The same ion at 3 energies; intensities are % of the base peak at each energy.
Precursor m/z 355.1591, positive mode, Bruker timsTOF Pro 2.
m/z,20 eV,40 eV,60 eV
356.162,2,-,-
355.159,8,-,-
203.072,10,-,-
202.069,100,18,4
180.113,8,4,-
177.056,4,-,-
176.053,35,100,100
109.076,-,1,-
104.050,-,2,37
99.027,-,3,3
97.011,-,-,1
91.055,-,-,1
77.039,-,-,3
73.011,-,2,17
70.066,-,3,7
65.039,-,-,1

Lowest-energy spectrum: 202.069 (C12H12NS+) on top. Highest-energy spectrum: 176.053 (C10H10NS+) on top.
1. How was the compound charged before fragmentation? [M+H]+
2. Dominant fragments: 202.069 C12H12NS+; 176.053 C10H10NS+
3. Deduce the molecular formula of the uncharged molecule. C19H22N4OS
4. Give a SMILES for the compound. Cc1nc(-c2ccccc2)sc1C(C)N(C)Cc1nc(C2CC2)no1
